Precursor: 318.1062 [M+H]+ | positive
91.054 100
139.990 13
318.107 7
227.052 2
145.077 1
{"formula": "C19H15N3S", "fragments": "91.054 C7H7+", "rdbe": "14", "smiles": "c1ccc(CNc2nnc(-c3cccs3)c3ccccc23)cc1", "instrument": "Orbitrap ID-X", "collision_energy": "NCE 45"}
